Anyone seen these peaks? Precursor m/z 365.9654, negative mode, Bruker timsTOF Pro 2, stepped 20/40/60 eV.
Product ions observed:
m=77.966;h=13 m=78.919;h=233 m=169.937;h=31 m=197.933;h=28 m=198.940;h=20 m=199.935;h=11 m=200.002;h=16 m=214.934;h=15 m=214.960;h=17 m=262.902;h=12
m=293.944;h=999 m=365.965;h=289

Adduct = [M-H]-
Formula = C11H14BrNO6S
Smiles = COc1cc(S(=O)(=O)NCCC(=O)O)c(OC)cc1Br
Name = 3-(4-bromo-2,5-dimethoxybenzenesulfonamido)propanoic acid
